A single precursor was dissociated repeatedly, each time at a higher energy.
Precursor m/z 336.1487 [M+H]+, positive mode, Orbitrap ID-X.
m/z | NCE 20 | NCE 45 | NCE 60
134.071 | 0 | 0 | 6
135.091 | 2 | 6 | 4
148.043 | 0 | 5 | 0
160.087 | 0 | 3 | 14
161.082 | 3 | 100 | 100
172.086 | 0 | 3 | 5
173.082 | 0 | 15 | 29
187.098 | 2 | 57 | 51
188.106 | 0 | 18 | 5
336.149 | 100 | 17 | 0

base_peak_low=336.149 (C15H22N5O2S+); base_peak_high=161.082 (C8H9N4+)
- What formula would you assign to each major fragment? 188.106 C10H12N4+, 187.098 C10H11N4+, 173.082 C9H9N4+, 161.082 C8H9N4+, 160.087 C9H10N3+
- Molecular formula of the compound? C15H21N5O2S
- Structure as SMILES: Cc1cc2ncnc(N3CC(CN(C)S(=O)(=O)C4CC4)C3)c2[nH]1
- Putative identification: N-methyl-N-[(1-{6-methyl-5H-pyrrolo[3,2-d]pyrimidin-4-yl}azetidin-3-yl)methyl]cyclopropanesulfonamide
